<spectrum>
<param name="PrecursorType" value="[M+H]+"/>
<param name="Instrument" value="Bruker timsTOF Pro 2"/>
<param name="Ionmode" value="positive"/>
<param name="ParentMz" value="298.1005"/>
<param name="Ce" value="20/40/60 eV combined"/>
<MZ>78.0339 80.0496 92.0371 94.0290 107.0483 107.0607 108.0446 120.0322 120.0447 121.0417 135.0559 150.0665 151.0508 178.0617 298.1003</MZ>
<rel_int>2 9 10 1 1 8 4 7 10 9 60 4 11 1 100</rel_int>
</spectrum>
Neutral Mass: 297.0925
Precursor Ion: C13H14F2N3O3+
Fragments: 120.0322 C6H4N2O+; 92.0371 C5H4N2+; 80.0496 C5H6N+
Formula: C13H13F2N3O3
Rdbe: 8
Groups: methoxy; pyridine
Name: 4-[5-(5,5-difluorooxan-2-yl)-1,2,4-oxadiazol-3-yl]-3-methoxypyridine
Smiles: COc1cnccc1-c1noc(C2CCC(F)(F)CO2)n1
